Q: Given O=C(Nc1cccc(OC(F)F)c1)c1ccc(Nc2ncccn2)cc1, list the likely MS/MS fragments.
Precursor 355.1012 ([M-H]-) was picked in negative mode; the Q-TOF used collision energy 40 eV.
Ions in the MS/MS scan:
287.093 = 1.00 [C17H11N4O-]
164.015 = 0.59 [C8H3FNO2-]
170.073 = 0.52 [C10H8N3-]
355.099 = 0.50 [C18H13F2N4O2-]
134.025 = 0.49 [C7H4NO2-]
335.095 = 0.44 [C18H12FN4O2-]
116.014 = 0.27 [C7H2NO-]
288.101 = 0.25 [C17H12N4O-]
237.078 = 0.19
305.104 = 0.18 [C17H13N4O2-]
315.089 = 0.15 [C18H11N4O2-]
144.010 = 0.15 [C8H2NO2-]
307.100 = 0.10 [C17H12FN4O-]
138.036 = 0.10 [C7H5FNO-]
158.043 = 0.09 [C7H6F2NO-]
261.079 = 0.08
210.081 = 0.07
136.021 = 0.06 [C7H3FNO-]
260.085 = 0.05
CCS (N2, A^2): 198.6
